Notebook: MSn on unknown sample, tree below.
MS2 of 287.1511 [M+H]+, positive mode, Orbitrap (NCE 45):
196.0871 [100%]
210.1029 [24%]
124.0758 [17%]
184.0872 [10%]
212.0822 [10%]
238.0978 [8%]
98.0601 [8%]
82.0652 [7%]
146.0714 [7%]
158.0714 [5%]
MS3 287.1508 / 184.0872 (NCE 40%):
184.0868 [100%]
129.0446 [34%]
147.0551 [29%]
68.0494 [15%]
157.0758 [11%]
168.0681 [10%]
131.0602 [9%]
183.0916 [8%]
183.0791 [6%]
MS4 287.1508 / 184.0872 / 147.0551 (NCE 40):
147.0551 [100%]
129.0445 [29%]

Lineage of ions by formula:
C15H19N4O2+, minus C4H9NO2 gives C11H10N3+
Formula: C15H18N4O2
Smiles: CNC(=O)CC1CN(c2ncc3ccccc3n2)CC1O
